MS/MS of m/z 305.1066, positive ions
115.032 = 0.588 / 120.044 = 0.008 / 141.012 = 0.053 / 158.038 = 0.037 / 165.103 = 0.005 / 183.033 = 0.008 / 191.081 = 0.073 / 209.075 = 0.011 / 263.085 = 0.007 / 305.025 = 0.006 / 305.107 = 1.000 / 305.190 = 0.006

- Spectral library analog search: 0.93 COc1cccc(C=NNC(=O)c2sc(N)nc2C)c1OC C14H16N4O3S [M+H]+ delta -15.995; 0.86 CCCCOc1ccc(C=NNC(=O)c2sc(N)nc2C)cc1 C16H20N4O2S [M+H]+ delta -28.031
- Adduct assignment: [M+H]+
- Candidate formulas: C14H16N4O2S (-0.2 ppm), C9H19F2N2O5P (-2.1 ppm), C9H19F3N4S2 (-3.3 ppm), C11H23ClFO4P (-4.4 ppm), C7H19ClFN6O2P (+4.5 ppm); 28 CHNOPSFCl formulas within 5 ppm
- Elemental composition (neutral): C14H16N4O2S
- Proposed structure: CCOc1ccccc1C=NNC(=O)c1sc(N)nc1C
- Which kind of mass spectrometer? Orbitrap ID-X
- Collision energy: 20% (normalized)
